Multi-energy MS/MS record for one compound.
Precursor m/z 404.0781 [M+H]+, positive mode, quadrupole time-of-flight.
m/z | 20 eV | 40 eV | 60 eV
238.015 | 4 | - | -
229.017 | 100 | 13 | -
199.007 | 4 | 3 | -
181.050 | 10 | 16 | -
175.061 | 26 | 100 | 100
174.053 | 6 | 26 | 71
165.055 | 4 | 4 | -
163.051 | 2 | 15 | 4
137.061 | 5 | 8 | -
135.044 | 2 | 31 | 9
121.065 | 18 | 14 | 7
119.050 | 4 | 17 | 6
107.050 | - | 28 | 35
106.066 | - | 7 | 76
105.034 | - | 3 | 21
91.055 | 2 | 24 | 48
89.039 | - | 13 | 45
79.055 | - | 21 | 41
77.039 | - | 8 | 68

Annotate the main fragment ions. 229.017 C9H9O5S+, 174.053 C8H7F3N+, 135.044 C8H7O2+, 121.065 C8H9O+, 105.034 C7H5O+, 91.055 C7H7+, 79.055 C6H7+. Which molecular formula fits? C17H16F3NO5S. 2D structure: COc1ccc(CC(=O)O)cc1S(=O)(=O)Nc1ccc(C)c(C(F)(F)F)c1.
